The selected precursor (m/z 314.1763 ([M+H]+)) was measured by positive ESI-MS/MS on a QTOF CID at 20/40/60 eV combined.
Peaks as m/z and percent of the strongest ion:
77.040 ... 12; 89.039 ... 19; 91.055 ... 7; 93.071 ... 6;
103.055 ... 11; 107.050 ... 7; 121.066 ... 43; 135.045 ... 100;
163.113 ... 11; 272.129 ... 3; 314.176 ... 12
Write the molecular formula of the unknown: C19H23NO3. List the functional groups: amide; alcohol; benzene ring. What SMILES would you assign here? CC(C)Oc1ccc(CCNC(=O)c2ccc(CO)cc2)cc1.
